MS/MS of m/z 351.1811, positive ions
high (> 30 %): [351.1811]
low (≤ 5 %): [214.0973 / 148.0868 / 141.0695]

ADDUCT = [M+H]+
FORMULA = C20H22N4O2
SMILES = Cc1cc(C(=O)N2CCC(CO)(c3ccccc3)C2)c2c(C)[nH]nc2n1
INSTRUMENT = Orbitrap ID-X
COLLISION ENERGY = 20% (normalized)
